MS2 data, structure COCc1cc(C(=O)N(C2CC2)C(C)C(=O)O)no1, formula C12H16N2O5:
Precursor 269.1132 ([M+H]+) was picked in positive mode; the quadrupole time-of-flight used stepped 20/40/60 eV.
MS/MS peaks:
82.066: 5 C5H8N+, 84.082: 85 C5H10N+, 110.061: 12 C6H8NO+, 135.092: 4 C8H11N2+, 140.035: 100 C6H6NO3+, 140.071: 34 C7H10NO2+, 154.087: 7, 156.066: 8 C7H10NO3+, 158.045: 5, 163.087: 4 C9H11N2O+, 183.077: 6 C8H11N2O3+, 195.113: 5 C10H15N2O2+, 223.108: 30 C11H15N2O3+, 269.114: 4 C12H17N2O5+
CCS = 158.3
